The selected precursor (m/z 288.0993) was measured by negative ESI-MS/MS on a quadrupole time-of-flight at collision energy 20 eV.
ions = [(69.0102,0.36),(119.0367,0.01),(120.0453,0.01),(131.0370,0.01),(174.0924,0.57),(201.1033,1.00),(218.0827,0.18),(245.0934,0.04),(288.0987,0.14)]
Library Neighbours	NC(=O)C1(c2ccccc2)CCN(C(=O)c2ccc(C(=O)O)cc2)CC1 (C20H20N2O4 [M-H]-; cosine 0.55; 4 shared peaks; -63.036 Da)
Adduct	[M-H]-
Formula	C14H15N3O4
Groups	carboxylic acid; amide; benzene ring
Smiles	CC(C)C(NC(=O)c1ccc(C(=O)O)cc1)c1ncon1
Name	4-{[2-methyl-1-(1,2,4-oxadiazol-3-yl)propyl]carbamoyl}benzoic acid
